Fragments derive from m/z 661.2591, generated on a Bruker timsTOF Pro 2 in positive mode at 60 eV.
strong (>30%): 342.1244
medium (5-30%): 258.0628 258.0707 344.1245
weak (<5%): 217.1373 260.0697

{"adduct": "[2M+Na]+", "formula": "C16H21N3O2S", "fragments": "342.1244 C16H21N3NaO2S+", "groups": "amide, piperidine, thiophene", "smiles": "CCC(C)C(=O)N1CCCC(c2nc(-c3ccsc3)no2)C1", "name": "2-methyl-1-{3-[3-(thiophen-3-yl)-1,2,4-oxadiazol-5-yl]piperidin-1-yl}butan-1-one"}
